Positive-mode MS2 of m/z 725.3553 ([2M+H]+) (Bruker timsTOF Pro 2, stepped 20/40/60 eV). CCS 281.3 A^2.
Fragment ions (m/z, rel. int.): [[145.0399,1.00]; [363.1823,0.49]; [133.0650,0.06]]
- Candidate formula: C21H22N4O2
- Groups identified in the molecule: amide; benzene ring; pyridine; piperazine; pyrazole
- What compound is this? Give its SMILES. CCc1ccc(C(=O)N2CCN(C(=O)c3cnn4ccccc34)CC2)cc1
